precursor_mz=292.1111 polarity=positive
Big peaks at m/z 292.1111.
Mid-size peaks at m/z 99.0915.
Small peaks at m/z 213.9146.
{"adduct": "[M+H]+", "formula": "C14H17N3O2S", "precursor_ion": "C14H18N3O2S+", "fragments": "99.0915 C5H11N2+", "class": "Organoheterocyclic compounds > Isoquinolines and derivatives", "smiles": "O=S(=O)(c1cccc2cnccc12)N1CCCNCC1", "name": "Fasudil", "instrument": "Orbitrap ID-X", "collision_energy": "NCE 20"}
